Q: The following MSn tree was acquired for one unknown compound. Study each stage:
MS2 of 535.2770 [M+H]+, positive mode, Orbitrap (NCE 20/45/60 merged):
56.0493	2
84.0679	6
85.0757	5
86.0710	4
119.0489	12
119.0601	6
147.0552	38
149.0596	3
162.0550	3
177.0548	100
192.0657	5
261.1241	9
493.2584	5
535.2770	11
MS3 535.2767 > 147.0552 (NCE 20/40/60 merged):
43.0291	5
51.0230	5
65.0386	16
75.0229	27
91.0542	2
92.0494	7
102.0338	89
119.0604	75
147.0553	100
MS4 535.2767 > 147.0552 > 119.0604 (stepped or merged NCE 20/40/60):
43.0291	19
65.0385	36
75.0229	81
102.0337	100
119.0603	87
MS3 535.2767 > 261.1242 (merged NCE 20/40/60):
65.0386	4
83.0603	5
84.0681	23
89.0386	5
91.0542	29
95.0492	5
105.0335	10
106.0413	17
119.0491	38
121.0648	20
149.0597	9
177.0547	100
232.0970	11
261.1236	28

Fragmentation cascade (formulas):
C27H35N8O4+ -(C19H28N6O3)-> C8H7N2O+ -(CO)-> C7H7N2+
C27H35N8O4+ -(C13H18N6O)-> C14H17N2O3+
- Molecular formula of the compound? C27H34N8O4
- Structure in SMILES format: N=C(N)c1ccc(C(=O)N2CCN(C(=O)c3cc(CN4CCN(C(=N)N)CC4)cc(C(=O)OC)c3)CC2)cc1
